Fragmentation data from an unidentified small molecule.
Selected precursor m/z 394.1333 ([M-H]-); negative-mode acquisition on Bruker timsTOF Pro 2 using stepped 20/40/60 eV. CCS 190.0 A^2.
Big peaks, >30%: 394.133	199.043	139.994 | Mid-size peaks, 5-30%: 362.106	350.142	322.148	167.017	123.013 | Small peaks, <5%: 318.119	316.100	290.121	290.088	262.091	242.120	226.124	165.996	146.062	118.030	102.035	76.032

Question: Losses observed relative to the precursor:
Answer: CH4O (methanol) to 362.106, CO2 (carbon dioxide) to 350.142
Question: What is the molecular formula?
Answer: C19H25NO6S
Question: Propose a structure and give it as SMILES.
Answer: COCCS(=O)(=O)c1ccc(C(=O)N2C(C(=O)O)CC3CCCCC32)cc1
